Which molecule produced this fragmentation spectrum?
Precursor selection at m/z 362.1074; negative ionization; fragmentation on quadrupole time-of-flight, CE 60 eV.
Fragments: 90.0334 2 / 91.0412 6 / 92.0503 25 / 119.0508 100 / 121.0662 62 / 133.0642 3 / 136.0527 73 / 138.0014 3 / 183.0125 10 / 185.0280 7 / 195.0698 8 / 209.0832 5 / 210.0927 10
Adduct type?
[M-H]-
What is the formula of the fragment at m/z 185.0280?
C8H9O3S-
Single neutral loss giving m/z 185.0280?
C10H11NO2
Anyone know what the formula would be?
C18H21NO5S
Groups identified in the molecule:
carboxylic acid; aniline nitrogen; sulfonamide; benzene ring
So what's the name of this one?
3-(4,5-dimethyl-2-propoxybenzenesulfonamido)benzoic acid
Which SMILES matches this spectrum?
CCCOc1cc(C)c(C)cc1S(=O)(=O)Nc1cccc(C(=O)O)c1
